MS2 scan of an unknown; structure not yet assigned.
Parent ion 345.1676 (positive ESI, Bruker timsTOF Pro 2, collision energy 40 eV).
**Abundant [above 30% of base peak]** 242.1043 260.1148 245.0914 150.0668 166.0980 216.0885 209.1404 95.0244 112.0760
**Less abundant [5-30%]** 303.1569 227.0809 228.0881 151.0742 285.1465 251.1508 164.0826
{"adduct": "[M+H]+", "formula": "C16H20N6O3", "rdbe": "10", "groups": "amide; methoxy; aniline nitrogen; pyridine; piperazine; pyrazole", "name": "N-[2-(4-acetylpiperazin-1-yl)-6-methoxypyridin-3-yl]-1H-pyrazole-3-carboxamide", "smiles": "COc1ccc(NC(=O)c2cc[nH]n2)c(N2CCN(C(C)=O)CC2)n1"}
